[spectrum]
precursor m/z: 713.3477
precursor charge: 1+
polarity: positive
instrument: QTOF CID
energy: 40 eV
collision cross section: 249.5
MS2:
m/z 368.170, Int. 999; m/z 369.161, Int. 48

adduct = [2M+Na]+
neutral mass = 345.1801
formula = C17H23N5O3
fragments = 368.170 C17H23N5NaO3+
rdbe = 9
